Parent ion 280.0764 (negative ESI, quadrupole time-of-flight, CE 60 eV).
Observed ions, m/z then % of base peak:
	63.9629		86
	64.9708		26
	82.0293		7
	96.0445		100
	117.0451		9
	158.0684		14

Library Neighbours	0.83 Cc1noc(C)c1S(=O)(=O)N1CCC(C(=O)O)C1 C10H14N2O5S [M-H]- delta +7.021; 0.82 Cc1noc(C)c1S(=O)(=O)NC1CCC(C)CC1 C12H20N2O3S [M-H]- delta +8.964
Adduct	[M-H]-
Candidate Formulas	C12H15N3O3S (+0.9 ppm), C10H17FNO5P (+3.0 ppm), C13H16NO4P (+7.1 ppm), C14H13F2NO3 (-9.5 ppm); 33 CHNOPSFCl formulas within 10 ppm
Formula	C12H15N3O3S
Smiles	Cc1noc(C)c1S(=O)(=O)NC(C)c1ccccn1
